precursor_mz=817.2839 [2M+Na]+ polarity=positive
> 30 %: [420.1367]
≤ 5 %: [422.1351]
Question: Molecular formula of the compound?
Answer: C18H24FN3O4S
Question: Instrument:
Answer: Bruker timsTOF Pro 2
Question: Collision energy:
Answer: 40 eV
Question: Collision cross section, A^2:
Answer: 266.2
